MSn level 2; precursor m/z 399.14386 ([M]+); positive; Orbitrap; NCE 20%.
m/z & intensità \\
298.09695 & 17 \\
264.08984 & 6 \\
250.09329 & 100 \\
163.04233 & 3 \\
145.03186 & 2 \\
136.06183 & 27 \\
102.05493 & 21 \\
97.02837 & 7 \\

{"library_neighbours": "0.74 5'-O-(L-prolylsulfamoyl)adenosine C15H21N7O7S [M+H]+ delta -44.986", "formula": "C15H23N6O5S+", "smiles": "C[S+](CCC(N)C(=O)O)CC1OC(n2cnc3c(N)ncnc32)C(O)C1O", "name": "S-adenosyl-L-methionine"}
